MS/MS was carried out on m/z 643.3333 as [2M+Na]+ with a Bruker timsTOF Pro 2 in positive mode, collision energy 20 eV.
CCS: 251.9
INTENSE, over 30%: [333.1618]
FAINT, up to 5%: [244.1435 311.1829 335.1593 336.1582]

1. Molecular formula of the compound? C16H26N2O2S
